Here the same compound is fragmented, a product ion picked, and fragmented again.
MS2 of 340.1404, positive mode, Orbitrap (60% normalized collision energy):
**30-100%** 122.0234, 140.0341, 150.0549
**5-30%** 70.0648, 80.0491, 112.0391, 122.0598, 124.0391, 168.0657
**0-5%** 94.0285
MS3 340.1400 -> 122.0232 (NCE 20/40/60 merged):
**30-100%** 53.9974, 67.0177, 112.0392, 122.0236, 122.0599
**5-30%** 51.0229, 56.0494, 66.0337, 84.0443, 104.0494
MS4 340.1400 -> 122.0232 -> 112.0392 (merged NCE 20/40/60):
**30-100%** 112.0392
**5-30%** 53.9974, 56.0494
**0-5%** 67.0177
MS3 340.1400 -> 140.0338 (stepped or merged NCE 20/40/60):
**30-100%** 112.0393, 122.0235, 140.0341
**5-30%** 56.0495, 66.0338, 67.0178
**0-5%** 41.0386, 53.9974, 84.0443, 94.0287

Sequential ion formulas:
C17H18N5O3+ -(C11H14N4O)-> C6H4NO2+
Q: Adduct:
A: [M+H]+
Q: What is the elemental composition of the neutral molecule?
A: C17H17N5O3
Q: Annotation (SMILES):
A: CCOc1ncccc1C(=O)N1CCC(Oc2nccnc2C#N)C1
